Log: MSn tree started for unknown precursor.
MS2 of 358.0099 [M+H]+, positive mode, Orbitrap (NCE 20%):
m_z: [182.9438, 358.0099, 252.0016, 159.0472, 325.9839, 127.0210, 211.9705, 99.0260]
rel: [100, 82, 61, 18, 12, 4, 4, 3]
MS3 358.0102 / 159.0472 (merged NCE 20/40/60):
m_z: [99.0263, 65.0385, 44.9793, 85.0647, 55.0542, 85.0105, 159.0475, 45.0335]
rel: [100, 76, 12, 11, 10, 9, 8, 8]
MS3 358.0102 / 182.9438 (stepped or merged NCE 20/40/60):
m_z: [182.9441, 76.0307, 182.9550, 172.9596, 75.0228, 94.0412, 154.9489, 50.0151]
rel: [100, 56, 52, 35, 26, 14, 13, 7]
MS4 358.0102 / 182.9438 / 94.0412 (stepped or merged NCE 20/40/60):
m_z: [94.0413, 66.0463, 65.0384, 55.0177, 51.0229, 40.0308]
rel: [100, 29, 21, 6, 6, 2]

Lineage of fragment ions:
C14H17BrNO3S+, minus C7H6BrNO gives C7H11O2S+
C14H17BrNO3S+, minus C7H13NO2S gives C7H4BrO+
- Determine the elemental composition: C14H16BrNO3S
- Output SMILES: COC(=O)CSC1CCN(C(=O)c2cccc(Br)c2)C1
